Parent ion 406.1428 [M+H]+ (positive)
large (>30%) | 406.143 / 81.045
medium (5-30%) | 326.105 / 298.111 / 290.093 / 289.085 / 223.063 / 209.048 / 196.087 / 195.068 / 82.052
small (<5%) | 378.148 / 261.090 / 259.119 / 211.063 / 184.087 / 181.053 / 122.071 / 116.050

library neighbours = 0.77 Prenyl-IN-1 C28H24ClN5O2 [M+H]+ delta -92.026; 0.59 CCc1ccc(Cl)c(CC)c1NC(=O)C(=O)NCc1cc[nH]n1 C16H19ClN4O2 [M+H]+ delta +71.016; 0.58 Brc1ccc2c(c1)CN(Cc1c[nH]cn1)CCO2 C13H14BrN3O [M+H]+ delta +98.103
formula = C22H20ClN5O
class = Piperazines
smiles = c1(CN2CCN(c3cccc(Cl)c3)C(=O)C2)cncn1Cc1ccc(C#N)cc1
instrument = Orbitrap ID-X
collision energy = NCE 20%
